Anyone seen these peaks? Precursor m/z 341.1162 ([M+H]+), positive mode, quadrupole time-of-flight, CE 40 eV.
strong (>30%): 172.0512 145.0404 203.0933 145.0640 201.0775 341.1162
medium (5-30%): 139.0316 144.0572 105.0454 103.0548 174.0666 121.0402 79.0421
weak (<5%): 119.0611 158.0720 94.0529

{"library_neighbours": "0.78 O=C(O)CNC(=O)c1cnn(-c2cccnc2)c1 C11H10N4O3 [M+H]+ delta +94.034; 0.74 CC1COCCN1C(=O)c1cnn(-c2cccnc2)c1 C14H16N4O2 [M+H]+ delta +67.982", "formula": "C18H17ClN4O", "smiles": "CC(c1ccccc1Cl)N(C)C(=O)c1cnn(-c2cccnc2)c1"}
